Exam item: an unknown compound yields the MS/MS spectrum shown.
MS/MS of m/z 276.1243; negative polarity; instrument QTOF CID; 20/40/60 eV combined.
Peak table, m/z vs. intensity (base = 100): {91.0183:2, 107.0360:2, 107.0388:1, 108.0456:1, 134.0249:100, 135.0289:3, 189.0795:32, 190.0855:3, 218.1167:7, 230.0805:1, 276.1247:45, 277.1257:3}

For [M-H]- the neutral molecule weighs 276.1243 + 1.0073 = 277.1316.
Within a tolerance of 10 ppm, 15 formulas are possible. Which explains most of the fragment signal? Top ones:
C15H19NO4 +0.6 ppm, 86%
C9H20N5O3P +4.3 ppm, 32%
C8H16FN7O3 +6.2 ppm, 30%
C6H18F3N7S +7.0 ppm, 85%
C13H16FN5O -8.3 ppm, 30%
In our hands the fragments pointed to C15H19NO4: +0.6 ppm, RDBE 7.
So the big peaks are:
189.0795 C11H11NO2-, loss of C4H7O2
134.0249 C7H4NO2-, loss of C8H14O2
The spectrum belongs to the C15H19NO4 compound CCOC(=O)COc1cccc(NC(=O)C2CCC2)c1.
